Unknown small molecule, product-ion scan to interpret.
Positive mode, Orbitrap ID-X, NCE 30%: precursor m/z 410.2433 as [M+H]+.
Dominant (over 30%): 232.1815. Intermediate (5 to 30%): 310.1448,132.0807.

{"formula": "C24H31N3O3", "name": "Onalespib", "smiles": "CC(C)c1cc(C(=O)N2Cc3ccc(CN4CCN(C)CC4)cc3C2)c(O)cc1O"}
